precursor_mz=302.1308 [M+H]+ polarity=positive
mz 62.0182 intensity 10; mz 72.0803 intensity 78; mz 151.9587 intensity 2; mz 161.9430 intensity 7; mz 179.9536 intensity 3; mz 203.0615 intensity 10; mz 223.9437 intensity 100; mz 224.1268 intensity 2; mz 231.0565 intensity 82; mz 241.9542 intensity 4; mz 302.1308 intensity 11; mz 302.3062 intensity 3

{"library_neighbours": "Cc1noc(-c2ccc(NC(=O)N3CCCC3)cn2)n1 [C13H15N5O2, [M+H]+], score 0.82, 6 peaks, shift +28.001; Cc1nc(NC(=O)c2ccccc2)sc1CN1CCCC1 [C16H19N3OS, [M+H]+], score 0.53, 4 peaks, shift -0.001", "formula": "C16H16FN3O2", "rdbe": "10", "smiles": "O=C(Cn1nc(-c2ccccc2F)ccc1=O)N1CCCC1", "instrument": "Orbitrap ID-X", "collision_energy": "NCE 15"}
